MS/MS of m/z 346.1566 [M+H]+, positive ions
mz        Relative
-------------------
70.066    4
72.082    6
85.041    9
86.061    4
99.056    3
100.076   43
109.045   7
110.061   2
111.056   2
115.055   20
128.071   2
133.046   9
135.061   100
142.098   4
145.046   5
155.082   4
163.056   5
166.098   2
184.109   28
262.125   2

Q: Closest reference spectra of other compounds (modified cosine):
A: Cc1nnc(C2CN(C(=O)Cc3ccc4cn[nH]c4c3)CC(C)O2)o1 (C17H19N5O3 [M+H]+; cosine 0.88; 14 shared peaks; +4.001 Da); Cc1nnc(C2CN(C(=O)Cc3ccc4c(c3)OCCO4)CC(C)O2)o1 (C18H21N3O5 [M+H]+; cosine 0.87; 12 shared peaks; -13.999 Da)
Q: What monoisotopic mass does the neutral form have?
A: 345.1489
Q: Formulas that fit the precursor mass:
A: C18H20FN3O3 (+1.3 ppm), C16H22F3N3S (+1.9 ppm), C15H21F2N3O4 (-2.0 ppm), C17H25ClFNO3 (-4.0 ppm), C15H21F6NO (-9.9 ppm); 59 CHNOPSFCl formulas within 10 ppm
Q: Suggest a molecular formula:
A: C18H20FN3O3
Q: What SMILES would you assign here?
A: Cc1nnc(C2CN(C(=O)CC=Cc3ccc(F)cc3)CC(C)O2)o1
Q: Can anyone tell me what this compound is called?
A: 4-(4-fluorophenyl)-1-[(2R,6R)-2-methyl-6-(5-methyl-1,3,4-oxadiazol-2-yl)morpholin-4-yl]but-3-en-1-one
Q: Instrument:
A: Bruker timsTOF Pro 2
Q: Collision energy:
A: 40 eV
Q: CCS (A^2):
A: 181.1
